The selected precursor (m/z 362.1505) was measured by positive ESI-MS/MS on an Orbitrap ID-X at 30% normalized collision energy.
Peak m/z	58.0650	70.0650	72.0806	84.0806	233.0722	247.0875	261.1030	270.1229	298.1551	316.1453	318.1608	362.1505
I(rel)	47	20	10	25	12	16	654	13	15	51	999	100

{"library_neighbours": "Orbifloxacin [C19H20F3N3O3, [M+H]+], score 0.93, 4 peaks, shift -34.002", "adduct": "[M+H]+", "formula": "C18H20FN3O4", "groups": "carboxylic acid; tertiary amine; aniline nitrogen; benzene ring; pyridine; piperazine; aryl fluoride", "smiles": "CC1COc2c(N3CCN(C)CC3)c(F)cc3c(=O)c(C(=O)O)cn1c23", "name": "Levofloxacin", "reported_from": "Streptomyces hygroscopicus"}
